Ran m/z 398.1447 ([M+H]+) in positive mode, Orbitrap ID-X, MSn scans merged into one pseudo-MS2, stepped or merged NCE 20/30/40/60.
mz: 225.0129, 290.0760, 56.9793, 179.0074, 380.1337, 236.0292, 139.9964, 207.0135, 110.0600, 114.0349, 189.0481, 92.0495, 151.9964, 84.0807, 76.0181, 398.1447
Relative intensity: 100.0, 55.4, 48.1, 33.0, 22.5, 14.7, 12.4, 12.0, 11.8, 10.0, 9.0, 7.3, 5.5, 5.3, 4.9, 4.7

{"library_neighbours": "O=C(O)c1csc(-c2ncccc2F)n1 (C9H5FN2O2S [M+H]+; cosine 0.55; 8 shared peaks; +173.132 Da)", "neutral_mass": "397.1373", "formula": "C20H20FN5OS", "fragments": "380.1337 C20H19FN5S+, 290.0760 C14H13FN3OS+, 236.0292 C10H7FN3OS+, 179.0074 C8H4FN2S+, 110.0600 C6H8NO+, 92.0495 C6H6N+, 84.0807 C5H10N+, 76.0181 C5H2N+", "neutral_losses": "H2O (water) to 380.1337", "groups": "amide, pyridine, pyrrolidine, thiazole, aryl fluoride", "smiles": "Cc1cccc(NCC2CCCN2C(=O)c2csc(-c3ncccc3F)n2)n1"}
